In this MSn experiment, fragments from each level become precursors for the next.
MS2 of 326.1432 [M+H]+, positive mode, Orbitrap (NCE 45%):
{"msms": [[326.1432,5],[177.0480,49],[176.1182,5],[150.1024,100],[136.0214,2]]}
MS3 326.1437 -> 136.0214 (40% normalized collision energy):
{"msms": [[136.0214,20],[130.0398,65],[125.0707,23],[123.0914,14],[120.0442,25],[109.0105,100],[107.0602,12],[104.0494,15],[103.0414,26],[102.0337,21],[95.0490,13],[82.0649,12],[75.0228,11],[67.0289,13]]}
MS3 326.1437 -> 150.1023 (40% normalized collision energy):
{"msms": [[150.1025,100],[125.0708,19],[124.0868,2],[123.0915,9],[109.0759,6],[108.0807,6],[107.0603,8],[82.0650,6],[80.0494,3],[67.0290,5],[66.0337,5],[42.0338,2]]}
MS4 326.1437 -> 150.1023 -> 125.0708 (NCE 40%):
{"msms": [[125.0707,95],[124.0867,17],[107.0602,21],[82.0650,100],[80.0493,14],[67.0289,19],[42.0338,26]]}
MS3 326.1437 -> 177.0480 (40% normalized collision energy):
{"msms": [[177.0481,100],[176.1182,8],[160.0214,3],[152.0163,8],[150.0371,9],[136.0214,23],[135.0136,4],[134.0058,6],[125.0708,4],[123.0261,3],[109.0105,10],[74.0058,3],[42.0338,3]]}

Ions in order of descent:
C17H20N5S+ -(C10H14N4)-> C7H6NS+
C17H20N5S+ -(C9H8N2S)-> C8H12N3+
C17H20N5S+ -(C8H11N3)-> C9H9N2S+
1. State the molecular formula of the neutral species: C17H19N5S
2. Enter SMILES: N1(c2nsc3ccccc23)CCN(c2nc(C)cc(C)n2)CC1
3. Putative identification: 3-[4-(4,6-dimethylpyrimidin-2-yl)piperazin-1-yl]-1,2-benzothiazole
